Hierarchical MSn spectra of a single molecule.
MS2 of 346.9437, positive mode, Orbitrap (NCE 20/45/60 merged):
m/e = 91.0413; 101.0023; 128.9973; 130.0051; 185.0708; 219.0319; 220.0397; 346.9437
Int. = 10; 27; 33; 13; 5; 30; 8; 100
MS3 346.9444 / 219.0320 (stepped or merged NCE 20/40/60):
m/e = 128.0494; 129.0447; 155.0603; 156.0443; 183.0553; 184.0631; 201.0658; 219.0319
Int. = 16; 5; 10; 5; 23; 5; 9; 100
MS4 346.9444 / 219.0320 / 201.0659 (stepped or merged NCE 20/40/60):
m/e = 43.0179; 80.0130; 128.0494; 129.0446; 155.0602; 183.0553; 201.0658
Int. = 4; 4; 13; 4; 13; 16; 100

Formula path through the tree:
C11H9ClIN2O+, minus HI gives C11H8ClN2O+
What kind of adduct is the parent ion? [M+H]+
So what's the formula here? C11H8ClIN2O
Translate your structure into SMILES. Cc1nc(I)ccc1Oc1ccnc(Cl)c1
